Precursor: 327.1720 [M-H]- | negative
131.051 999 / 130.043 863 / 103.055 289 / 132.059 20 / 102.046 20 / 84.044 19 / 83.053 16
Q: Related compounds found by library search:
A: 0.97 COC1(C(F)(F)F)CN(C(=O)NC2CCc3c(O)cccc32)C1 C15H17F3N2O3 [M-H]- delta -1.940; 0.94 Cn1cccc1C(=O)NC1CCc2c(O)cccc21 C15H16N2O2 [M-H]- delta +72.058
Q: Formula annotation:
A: C19H24N2O3
Q: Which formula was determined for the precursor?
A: C19H23N2O3-
Q: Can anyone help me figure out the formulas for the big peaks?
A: 131.051 C9H7O-; 130.043 C9H6O-; 103.055 C8H7-
Q: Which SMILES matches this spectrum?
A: O=C(NC1CCc2c(O)cccc21)C1CCN(C(=O)C2CC2)CC1
Q: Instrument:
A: Bruker timsTOF Pro 2
Q: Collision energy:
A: 60 eV
Q: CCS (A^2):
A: 194.8
